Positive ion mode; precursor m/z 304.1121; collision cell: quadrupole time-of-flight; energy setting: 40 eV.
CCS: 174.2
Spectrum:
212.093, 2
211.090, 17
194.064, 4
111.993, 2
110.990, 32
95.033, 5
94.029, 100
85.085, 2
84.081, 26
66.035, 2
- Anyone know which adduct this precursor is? [M+H]+
- Formula: C15H17N3O2S
- So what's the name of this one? N-[1-(1H-pyrrole-3-carbonyl)piperidin-4-yl]thiophene-3-carboxamide
- In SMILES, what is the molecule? O=C(NC1CCN(C(=O)c2cc[nH]c2)CC1)c1ccsc1
